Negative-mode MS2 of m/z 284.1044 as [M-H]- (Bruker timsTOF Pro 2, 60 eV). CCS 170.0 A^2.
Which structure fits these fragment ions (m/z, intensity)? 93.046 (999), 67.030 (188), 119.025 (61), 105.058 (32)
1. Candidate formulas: C7H17ClFN7O2 (+0.2 ppm), C15H15N3O3 (+1.2 ppm), C13H17F2N3S (+1.9 ppm), C10H16ClN7O (+4.2 ppm), C12H22ClF2NS (-4.5 ppm); 30 CHNOPSFCl formulas within 10 ppm
2. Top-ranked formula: C15H15N3O3
3. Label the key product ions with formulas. 119.025 C6H3N2O-, 105.058 C7H7N-, 93.046 C5H5N2-
4. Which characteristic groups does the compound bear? ester; amide; methoxy; benzene ring; pyrimidine
5. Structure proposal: COC(=O)c1ccc(C)c(NC(=O)Cc2cncnc2)c1
6. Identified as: methyl 4-methyl-3-[2-(pyrimidin-5-yl)acetamido]benzoate
